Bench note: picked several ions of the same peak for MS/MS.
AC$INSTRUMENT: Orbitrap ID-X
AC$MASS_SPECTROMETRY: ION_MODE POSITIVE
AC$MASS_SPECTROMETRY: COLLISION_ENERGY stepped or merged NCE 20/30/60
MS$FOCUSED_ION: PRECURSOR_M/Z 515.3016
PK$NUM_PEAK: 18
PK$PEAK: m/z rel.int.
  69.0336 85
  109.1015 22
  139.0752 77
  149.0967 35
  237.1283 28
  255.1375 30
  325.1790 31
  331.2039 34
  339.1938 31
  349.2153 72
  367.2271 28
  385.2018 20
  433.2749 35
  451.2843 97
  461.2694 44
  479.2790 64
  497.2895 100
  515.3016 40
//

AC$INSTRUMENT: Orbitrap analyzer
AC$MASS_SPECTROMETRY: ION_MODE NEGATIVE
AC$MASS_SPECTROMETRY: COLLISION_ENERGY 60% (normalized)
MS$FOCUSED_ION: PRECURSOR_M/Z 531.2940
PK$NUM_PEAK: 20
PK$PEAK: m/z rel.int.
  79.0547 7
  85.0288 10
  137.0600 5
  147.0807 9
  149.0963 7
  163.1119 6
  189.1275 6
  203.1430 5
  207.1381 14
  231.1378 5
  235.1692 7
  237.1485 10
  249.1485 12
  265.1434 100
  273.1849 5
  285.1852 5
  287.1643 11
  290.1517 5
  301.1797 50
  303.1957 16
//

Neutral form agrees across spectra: 532.3049 from 515.3016 as [M+H-H2O]+, 532.3013 from 531.2940 as [M-H]-.
{"formula": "C30H44O8", "fragments": "from the [M-H]- precursor, 303.1957 C19H27O3-; 301.1797 C19H25O3-; 265.1434 C15H21O4-; 249.1485 C15H21O3-; 207.1381 C13H19O2-", "np_class": "Terpenoids / Triterpenoids", "name": "Ganoderic Acid G", "smiles": "C12(C)C(=O)CC(C(C)CC(=O)CC(C)C(=O)O)C1(C)C(O)C(=O)C1=C2C(O)CC2C1(C)CCC(O)C2(C)C"}
